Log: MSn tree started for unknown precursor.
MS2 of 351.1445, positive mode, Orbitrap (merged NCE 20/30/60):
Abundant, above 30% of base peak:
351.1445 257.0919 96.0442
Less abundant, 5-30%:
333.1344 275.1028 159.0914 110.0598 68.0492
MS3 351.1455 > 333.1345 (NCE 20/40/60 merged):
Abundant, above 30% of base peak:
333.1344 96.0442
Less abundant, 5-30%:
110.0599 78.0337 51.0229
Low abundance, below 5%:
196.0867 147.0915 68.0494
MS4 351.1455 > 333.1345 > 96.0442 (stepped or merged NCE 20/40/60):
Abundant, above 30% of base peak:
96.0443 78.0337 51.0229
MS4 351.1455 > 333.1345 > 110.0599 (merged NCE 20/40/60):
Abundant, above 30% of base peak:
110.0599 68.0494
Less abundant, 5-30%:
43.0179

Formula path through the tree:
C19H19N4O3+ -(H2O)-> C19H17N4O2+ -(C14H11N3O)-> C5H6NO+
C19H19N4O3+ -(H2O)-> C19H17N4O2+ -(C13H9N3O)-> C6H8NO+
1. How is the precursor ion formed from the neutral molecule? [M+H]+
2. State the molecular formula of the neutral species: C19H18N4O3
3. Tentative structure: Cc1noc(C)c1CC(=O)Nc1cccc(C(=O)Nc2ccccn2)c1
4. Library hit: 3-[2-(3,5-dimethyl-1,2-oxazol-4-yl)acetamido]-N-(pyridin-2-yl)benzamide
